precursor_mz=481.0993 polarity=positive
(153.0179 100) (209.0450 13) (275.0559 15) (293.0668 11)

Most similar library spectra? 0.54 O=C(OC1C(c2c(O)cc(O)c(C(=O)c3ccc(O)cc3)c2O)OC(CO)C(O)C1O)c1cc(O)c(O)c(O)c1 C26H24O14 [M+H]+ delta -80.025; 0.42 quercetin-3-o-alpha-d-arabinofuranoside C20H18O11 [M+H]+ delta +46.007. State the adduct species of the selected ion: [M+H]+. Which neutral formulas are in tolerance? C19H24F3N2O3PS2 (+0.5 ppm), C29H18FO4P (-1.4 ppm), C16H23F3O11S (+1.5 ppm), C21H14F2N8O2S (-1.7 ppm), C21H20O13 (+3.4 ppm); 244 CHNOPSFCl formulas within 5 ppm. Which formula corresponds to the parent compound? C21H20O13. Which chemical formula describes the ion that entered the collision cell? C21H21O13+. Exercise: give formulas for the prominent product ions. 293.0668 C14H13O7+; 275.0559 C14H11O6+; 209.0450 C10H9O5+. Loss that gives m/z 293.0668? C7H8O6. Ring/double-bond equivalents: 12. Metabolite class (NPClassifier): Shikimates and Phenylpropanoids > Coumarins > Isocoumarins. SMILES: COc1c(O)cc2c(c1O)C1OC(COC(=O)c3cc(O)c(O)c(O)c3)C(O)C(O)C1OC2=O. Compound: 11-o-Galloylbergenin. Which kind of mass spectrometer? Orbitrap ID-X. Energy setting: 20% (normalized).
